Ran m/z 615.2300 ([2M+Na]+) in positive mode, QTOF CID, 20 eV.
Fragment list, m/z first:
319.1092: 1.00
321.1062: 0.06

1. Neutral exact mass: 296.1195
2. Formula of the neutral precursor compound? C14H20N2O3S
